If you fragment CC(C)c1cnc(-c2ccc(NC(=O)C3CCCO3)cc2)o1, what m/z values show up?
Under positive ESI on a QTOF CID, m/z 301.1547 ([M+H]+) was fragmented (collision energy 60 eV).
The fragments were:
strong (>30%): 92.050 120.045
medium (5-30%): 65.039 71.050 90.034 146.024 203.118
weak (<5%): 187.087
